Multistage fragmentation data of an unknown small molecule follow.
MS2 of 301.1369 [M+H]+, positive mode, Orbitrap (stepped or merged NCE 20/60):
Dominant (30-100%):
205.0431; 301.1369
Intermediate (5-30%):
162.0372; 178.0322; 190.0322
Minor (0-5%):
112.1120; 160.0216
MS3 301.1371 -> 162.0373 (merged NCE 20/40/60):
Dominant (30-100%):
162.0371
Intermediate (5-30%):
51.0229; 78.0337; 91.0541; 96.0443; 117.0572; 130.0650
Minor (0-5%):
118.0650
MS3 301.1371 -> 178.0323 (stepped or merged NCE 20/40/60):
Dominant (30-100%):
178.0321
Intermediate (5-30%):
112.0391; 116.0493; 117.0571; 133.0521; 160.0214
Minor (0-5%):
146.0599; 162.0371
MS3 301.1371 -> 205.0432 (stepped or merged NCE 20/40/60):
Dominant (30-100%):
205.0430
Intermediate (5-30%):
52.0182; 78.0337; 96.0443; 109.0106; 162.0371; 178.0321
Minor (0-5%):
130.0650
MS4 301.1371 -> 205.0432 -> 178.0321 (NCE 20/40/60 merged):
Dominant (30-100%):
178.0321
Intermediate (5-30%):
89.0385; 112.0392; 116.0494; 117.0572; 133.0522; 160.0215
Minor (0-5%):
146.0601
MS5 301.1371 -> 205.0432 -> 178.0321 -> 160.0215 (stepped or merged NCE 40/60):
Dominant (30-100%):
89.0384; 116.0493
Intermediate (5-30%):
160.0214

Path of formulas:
C17H21N2OS+ -(C8H13NO)-> C9H8NS+
C17H21N2OS+ -(C7H12)-> C10H9N2OS+ -(CHN)-> C9H8NOS+ -(H2O)-> C9H6NS+
Formula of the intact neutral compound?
C17H20N2OS
SMILES:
O=C(NC1CCCCCC1)c1ccc(-c2ccsc2)nc1
